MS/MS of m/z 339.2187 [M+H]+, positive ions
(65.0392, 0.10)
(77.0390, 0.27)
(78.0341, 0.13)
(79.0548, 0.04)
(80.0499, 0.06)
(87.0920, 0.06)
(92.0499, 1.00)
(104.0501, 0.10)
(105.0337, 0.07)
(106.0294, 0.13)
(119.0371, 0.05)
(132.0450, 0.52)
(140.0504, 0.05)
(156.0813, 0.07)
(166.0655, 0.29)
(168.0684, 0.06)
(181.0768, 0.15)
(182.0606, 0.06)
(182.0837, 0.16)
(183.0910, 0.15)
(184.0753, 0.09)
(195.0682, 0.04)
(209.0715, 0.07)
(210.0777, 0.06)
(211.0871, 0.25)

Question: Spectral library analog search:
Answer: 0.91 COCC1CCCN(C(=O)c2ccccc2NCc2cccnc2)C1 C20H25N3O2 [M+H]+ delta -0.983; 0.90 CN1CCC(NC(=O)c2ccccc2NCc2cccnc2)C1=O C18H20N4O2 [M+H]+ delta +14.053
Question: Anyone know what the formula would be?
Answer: C20H26N4O
Question: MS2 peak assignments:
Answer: 166.0655 C12H8N+, 132.0450 C8H6NO+, 92.0499 C6H6N+
Question: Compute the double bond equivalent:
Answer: 10
Question: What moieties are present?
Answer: amide; tertiary amine; aniline nitrogen; benzene ring; pyridine; piperazine
Question: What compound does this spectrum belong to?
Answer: 2-[4-(propan-2-yl)piperazine-1-carbonyl]-N-[(pyridin-3-yl)methyl]aniline
Question: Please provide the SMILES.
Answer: CC(C)N1CCN(C(=O)c2ccccc2NCc2cccnc2)CC1
Question: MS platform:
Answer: Bruker timsTOF Pro 2
Question: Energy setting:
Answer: 60 eV
Question: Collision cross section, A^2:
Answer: 174.7
